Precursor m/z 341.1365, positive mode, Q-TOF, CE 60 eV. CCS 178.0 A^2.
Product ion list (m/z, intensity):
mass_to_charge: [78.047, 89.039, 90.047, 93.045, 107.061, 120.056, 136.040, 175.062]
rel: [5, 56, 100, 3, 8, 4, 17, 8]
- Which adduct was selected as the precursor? [M+H]+
- Neutral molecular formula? C16H16N6O3
- SMILES: Cc1cc(C)n2nc(C(=O)N(C)Cc3cccc([N+](=O)[O-])c3)nc2n1
